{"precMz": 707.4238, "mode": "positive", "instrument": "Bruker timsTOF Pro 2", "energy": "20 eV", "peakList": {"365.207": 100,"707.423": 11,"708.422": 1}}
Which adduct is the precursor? [2M+Na]+. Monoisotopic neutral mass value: 342.2168. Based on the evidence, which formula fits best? C18H26N6O.
